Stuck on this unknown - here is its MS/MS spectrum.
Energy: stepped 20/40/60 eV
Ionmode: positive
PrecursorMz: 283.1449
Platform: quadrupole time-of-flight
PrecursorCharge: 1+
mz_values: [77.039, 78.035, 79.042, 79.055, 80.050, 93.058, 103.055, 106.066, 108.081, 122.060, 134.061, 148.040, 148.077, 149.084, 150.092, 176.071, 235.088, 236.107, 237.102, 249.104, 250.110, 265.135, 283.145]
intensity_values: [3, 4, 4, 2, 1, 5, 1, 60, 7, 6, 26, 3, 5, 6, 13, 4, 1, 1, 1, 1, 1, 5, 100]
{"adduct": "[M+H]+", "formula": "C17H18N2O2", "smiles": "n1cccc(C(C)C(=O)N2CCCc3cccc(O)c32)c1"}
